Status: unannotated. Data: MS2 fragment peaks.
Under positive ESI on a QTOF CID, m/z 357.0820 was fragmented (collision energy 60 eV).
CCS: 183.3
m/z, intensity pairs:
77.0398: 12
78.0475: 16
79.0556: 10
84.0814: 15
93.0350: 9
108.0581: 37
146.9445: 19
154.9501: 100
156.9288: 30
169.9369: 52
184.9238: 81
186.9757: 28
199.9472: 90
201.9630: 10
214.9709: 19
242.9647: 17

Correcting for [M+H]+, the parent compound comes out at 357.0820 - 1.0073 = 356.0747 Da.
The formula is C15H21BrN2O3 (+3.3 ppm, RDBE 6).
Key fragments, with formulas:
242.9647 C9H8BrO3+, loss of C6H14N2
214.9709 C8H8BrO2+, loss of C7H14N2O
199.9472 C7H5BrO2+, loss of C8H17N2O
186.9757 C7H8BrO+, loss of C8H14N2O2
169.9369 C6H3BrO+, loss of C9H19N2O2
154.9501 C6H4Br+, loss of C9H18N2O3
108.0581 C7H8O+, loss of C8H14BrN2O2
84.0814 C5H10N+, loss of C10H12BrNO3; tetrahydropyridinium (piperidine type)
78.0475 C6H6+, loss of C9H16BrN2O3
The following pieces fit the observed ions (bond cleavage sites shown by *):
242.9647 *C(=O)c1cc(OC)c(Br)c(OC)c1
214.9709 *c1cc(OC)c(Br)c(OC)c1
84.0814 *C1CCNCC1
Everything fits COc1cc(C(=O)N(C)C2CCNCC2)cc(OC)c1Br, a C15H21BrN2O3 molecule.
